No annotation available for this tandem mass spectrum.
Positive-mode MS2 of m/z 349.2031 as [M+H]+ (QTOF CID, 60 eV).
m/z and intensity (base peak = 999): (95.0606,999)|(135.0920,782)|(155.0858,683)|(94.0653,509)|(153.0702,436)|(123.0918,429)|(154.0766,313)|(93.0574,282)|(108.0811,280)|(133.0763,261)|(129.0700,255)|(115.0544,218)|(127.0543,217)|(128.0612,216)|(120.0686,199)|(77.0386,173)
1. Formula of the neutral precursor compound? C21H24N4O
2. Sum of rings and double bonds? 12
3. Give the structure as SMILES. Cn1cc(C2CCN(C(=O)NCCc3ccc4ccccc4c3)C2)cn1
